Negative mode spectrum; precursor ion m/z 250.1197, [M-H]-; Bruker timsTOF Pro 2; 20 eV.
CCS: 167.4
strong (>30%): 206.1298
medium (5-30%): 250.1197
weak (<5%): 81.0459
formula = C12H17N3O3
smiles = C1CCCCC1NC(=O)Cn1cc(C(=O)O)cn1
name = 1-[(cyclohexylcarbamoyl)methyl]-1H-pyrazole-4-carboxylic acid
